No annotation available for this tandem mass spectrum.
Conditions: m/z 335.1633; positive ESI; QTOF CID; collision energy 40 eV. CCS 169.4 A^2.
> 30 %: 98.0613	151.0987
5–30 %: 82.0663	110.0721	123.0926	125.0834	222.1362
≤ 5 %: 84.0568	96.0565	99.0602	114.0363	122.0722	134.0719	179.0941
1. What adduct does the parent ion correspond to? [M+H]+
2. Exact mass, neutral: 334.1554
3. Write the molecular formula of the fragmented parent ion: C15H20FN6O2+
4. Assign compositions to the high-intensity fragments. 98.0613 C5H8NO+, 84.0568 C3H6N3+, 82.0663 C5H8N+
5. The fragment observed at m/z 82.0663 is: C5H8N+
6. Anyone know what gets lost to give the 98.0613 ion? C10H12FN5O
7. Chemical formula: C15H19FN6O2
8. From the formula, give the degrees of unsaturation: 9
9. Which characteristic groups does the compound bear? amide; tertiary amine; pyridine; aryl fluoride
10. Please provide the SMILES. Cc1nnc2n1CC(C(=O)NCCOc1ncccc1F)N(C)C2
11. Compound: N-{2-[(3-fluoropyridin-2-yl)oxy]ethyl}-3,7-dimethyl-5H,6H,7H,8H-[1,2,4]triazolo[4,3-a]pyrazine-6-carboxamide
